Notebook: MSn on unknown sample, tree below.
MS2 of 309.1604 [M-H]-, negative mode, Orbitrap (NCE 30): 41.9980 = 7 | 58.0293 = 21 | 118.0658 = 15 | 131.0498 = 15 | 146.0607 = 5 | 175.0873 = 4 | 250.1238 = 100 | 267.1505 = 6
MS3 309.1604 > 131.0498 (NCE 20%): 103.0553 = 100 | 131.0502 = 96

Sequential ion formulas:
C19H21N2O2- -(C10H14N2O)-> C9H7O-
formula	C19H22N2O2
smiles	CC(=O)NC(Cc1ccccc1)C(=O)NC(C)c1ccccc1
name	2-(acetylamino)-3-phenyl-N-(1-phenylethyl)propanamide
